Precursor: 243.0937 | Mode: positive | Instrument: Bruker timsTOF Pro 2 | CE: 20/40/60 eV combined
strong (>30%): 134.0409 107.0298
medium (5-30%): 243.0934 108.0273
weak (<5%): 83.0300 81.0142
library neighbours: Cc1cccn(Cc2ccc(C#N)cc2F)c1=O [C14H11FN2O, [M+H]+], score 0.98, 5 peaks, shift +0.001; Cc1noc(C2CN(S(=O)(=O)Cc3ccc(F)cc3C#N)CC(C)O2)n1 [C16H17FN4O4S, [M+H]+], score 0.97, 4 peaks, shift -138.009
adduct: [M+H]+
candidate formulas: C12H16FO2P (-3.2 ppm), C8H19ClN2O2S (+3.5 ppm), C14H11FN2O (+3.6 ppm), C8H13F3N2O3 (-5.8 ppm); 17 CHNOPSFCl formulas within 10 ppm
formula: C14H11FN2O
fragments: 134.0409 C8H5FN+; 107.0298 C7H4F+
smiles: Cc1ccn(Cc2ccc(C#N)cc2F)c(=O)c1
